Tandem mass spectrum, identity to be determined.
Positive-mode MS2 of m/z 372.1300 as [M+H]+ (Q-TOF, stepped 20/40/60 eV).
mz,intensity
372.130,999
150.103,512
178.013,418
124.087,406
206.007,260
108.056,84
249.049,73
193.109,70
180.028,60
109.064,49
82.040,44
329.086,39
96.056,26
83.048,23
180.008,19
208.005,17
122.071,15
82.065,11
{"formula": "C18H18FN5OS", "name": "2-(2-fluorophenyl)-N-(1-{5H,6H,7H,8H-[1,2,4]triazolo[4,3-a]pyridin-3-yl}ethyl)-1,3-thiazole-5-carboxamide", "smiles": "CC(NC(=O)c1cnc(-c2ccccc2F)s1)c1nnc2n1CCCC2"}
